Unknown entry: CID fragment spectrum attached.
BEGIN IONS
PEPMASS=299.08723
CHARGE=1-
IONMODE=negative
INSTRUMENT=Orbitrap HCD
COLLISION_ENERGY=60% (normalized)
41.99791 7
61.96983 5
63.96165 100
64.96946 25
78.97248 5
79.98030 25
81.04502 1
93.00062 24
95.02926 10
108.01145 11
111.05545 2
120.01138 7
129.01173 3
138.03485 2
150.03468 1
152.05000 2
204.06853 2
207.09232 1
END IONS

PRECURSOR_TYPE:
[M-H]-
How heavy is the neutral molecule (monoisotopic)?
300.0944
Formula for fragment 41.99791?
CNO-
Fingerprint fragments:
41.99791 = cyanate
What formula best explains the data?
C13H17FN2O3S
Degrees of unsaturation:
6
Proposed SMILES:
CCS(=O)(=O)NC1CCN(C(=O)c2ccc(F)cc2)C1
Known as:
N-[1-(4-FLUOROBENZOYL)PYRROLIDIN-3-YL]ETHANE-1-SULFONAMIDE
